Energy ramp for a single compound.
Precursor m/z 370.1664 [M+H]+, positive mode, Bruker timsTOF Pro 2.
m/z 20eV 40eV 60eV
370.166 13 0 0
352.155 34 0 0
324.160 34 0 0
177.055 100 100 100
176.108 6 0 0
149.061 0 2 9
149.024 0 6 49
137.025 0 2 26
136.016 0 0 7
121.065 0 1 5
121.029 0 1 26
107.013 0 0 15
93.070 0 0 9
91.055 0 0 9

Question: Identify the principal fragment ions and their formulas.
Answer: 352.155 C21H22NO4+; 324.160 C20H22NO3+; 177.055 C10H9O3+; 149.024 C8H5O3+; 137.025 C7H5O3+; 121.029 C7H5O2+; 107.013 C6H3O2+
Question: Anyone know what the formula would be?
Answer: C21H23NO5
Question: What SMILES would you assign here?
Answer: CCC(CNC(=O)c1ccc2c(c1)OCCCO2)(C(=O)O)c1ccccc1
